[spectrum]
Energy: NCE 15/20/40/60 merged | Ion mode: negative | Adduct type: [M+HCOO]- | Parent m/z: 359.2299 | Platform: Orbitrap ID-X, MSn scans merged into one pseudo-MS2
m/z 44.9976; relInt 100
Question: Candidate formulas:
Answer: C15H30N4O3 (-0.3 ppm)
Question: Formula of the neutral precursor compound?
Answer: C15H30N4O3
Question: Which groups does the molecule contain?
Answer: methoxy; urea; piperidine
Question: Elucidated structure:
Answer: COCCNC(=O)NCC1CCN(C(=O)NC(C)(C)C)CC1
